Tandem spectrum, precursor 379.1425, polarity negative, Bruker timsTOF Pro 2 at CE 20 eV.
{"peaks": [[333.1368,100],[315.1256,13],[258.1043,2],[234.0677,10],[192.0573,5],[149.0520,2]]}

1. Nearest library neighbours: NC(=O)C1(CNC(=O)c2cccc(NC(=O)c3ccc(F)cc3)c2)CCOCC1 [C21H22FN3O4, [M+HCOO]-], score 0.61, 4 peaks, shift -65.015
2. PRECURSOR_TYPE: [M+HCOO]-
3. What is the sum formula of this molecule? C16H19FN4O3
4. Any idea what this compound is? rac-2-[(3R,4S)-1-{3-[(4-fluorophenyl)methyl]-1,2,4-oxadiazol-5-yl}-4-hydroxypyrrolidin-3-yl]-N-methylacetamide
5. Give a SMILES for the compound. CNC(=O)CC1CN(c2nc(Cc3ccc(F)cc3)no2)CC1O
